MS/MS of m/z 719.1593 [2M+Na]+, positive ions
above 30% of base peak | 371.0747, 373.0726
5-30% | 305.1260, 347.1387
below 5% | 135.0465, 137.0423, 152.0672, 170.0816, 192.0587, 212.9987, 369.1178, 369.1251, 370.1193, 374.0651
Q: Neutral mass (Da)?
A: 348.0852
Q: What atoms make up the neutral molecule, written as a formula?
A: C15H16ClF3N2O2
Q: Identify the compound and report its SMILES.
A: N(C(=O)CCN1CCCC1=O)C(c1ccc(Cl)cc1)C(F)(F)F
Q: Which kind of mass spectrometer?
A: Bruker timsTOF Pro 2
Q: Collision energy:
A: 60 eV
Q: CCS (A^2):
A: 250.9
